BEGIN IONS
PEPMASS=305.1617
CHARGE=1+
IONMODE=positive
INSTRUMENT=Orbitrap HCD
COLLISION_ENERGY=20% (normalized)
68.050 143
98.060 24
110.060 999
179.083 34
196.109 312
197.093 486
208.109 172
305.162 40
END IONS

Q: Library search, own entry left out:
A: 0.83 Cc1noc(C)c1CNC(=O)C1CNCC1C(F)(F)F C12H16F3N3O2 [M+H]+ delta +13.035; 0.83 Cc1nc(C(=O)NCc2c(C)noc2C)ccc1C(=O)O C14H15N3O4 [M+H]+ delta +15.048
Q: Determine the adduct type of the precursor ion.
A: [M+H]+
Q: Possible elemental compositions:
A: C10H23F3N4OS (-0.1 ppm), C15H20N4O3 (+2.9 ppm), C14H25ClN2O3 (-3.1 ppm), C13H22F2N4S (+3.6 ppm); 10 CHNOPSFCl formulas within 5 ppm
Q: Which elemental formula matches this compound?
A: C15H20N4O3
Q: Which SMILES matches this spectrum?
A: Cc1noc(C)c1CNC(=O)c1n[nH]c2c1CC(C)OC2C
